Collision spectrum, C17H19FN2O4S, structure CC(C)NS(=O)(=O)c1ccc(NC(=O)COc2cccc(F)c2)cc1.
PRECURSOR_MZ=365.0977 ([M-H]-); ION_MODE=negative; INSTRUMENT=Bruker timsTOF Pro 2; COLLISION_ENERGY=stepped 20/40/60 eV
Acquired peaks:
#m/z,rel. int.
91.0185,0.069
93.0342,0.033
111.0252,0.820
132.0457,0.048
149.0480,0.055
185.0639,0.095
186.0717,0.097
201.0590,0.047
213.0702,0.082
214.0540,0.308
307.0918,0.453
365.0977,1.000
CCS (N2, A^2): 189.6
